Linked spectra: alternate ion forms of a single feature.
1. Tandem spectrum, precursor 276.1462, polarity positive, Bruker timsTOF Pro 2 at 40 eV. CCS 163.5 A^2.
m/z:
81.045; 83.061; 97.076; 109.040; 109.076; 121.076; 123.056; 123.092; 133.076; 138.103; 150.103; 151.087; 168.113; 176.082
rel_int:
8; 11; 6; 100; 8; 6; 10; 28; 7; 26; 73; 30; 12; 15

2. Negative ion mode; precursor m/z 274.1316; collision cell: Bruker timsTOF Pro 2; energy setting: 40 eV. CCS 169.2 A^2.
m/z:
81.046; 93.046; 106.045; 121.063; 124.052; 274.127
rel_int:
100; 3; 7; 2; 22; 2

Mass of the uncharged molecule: 275.1389 from 276.1462 as [M+H]+, 275.1389 from 274.1316 as [M-H]-.
formula	C13H17N5O2
fragments	from the [M+H]+ precursor, 151.087 C8H11N2O+, 150.103 C8H12N3+, 138.103 C7H12N3+, 123.092 C7H11N2+, 109.040 C5H5N2O+
name	2-methyl-N-[(2S,3S)-2-(1-methyl-1H-imidazol-2-yl)oxolan-3-yl]-1H-imidazole-4-carboxamide
smiles	Cc1nc(C(=O)NC2CCOC2c2nccn2C)c[nH]1
